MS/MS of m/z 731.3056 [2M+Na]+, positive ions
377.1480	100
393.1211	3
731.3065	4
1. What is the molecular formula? C20H22N2O4
2. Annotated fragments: 377.1480 C20H22N2NaO4+
3. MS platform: Bruker timsTOF Pro 2
4. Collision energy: 20 eV
5. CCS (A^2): 272.8
